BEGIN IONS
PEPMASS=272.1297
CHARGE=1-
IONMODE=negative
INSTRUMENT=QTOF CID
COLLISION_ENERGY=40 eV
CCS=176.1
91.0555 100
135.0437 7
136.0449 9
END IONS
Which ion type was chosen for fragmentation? [M-H]-
Neutral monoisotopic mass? 273.1365
Formula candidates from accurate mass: C9H19N7OS (-0.7 ppm), C16H19NO3 (+1.8 ppm), C14H21F2NS (+2.6 ppm), C10H20N5O2P (+5.5 ppm); 13 CHNOPSFCl formulas within 10 ppm
Which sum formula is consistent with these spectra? C16H19NO3
SMILES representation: O=C(O)c1ccc(CCNC(=O)C2CC=CCC2)cc1
Proper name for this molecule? 4-{2-[(cyclohex-3-en-1-yl)formamido]ethyl}benzoic acid
